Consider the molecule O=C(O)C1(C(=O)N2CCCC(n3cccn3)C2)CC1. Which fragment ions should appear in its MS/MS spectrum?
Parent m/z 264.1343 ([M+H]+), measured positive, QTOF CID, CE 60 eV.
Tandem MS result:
>30%: 84.081 / 95.013
5-30%: 69.045 / 82.066 / 110.061 / 113.023
<5%: 67.055 / 80.050 / 81.044 / 82.028 / 85.030 / 97.030 / 98.059 / 113.027
